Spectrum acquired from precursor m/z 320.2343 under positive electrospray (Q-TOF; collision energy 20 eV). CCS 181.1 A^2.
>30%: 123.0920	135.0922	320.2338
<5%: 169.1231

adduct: [M+H]+
neutral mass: 319.2260
candidate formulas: C15H30FN3O3 (-0.3 ppm), C16H34NO3P (-1.9 ppm), C17H34ClNO2 (-2.5 ppm), C18H29N3O2 (+3.3 ppm), C15H33N3O2S (-7.3 ppm); 10 CHNOPSFCl formulas within 10 ppm
formula: C18H29N3O2
fragments: 169.1231 C10H17O2+, 135.0922 C8H11N2+, 123.0920 C7H11N2+
smiles: CC(C)C1CC(CC(=O)NCc2cccnc2N(C)C)CCO1
